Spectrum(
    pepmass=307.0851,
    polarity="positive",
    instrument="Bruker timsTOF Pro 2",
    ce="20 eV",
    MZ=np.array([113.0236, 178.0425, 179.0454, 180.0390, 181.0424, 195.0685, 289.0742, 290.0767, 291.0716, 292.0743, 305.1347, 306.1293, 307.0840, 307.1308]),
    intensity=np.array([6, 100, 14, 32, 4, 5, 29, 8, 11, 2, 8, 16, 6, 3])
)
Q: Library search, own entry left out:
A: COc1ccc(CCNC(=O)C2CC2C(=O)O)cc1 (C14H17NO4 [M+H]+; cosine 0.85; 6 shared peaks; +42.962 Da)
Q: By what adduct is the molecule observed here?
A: [M+H]+
Q: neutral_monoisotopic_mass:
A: 306.0771
Q: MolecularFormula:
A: C15H15ClN2O3
Q: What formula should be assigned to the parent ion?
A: C15H16ClN2O3+
Q: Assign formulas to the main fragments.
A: 289.0742 C15H14ClN2O2+; 195.0685 C10H12ClN2+; 178.0425 C10H9ClN+; 113.0236 C5H5O3+
Q: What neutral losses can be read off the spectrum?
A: H2O (water) to 289.0742
Q: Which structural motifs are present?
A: carboxylic acid, amide, benzene ring, indole, aryl chloride
Q: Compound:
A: 2-{[2-(5-chloro-1H-indol-3-yl)ethyl]carbamoyl}cyclopropane-1-carboxylic acid
Q: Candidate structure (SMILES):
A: O=C(O)C1CC1C(=O)NCCc1c[nH]c2ccc(Cl)cc12
